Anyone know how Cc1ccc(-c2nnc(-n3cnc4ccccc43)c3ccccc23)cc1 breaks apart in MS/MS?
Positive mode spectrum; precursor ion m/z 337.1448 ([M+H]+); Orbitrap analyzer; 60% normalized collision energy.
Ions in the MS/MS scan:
```text
65.038:10.9
91.054:100.0 = C7H7+
109.065:13.7
119.060:15.5 = C7H7N2+
219.092:46.8 = C15H11N2+
230.071:3.1 = C15H8N3+
337.145:4.7 = C22H17N4+
```
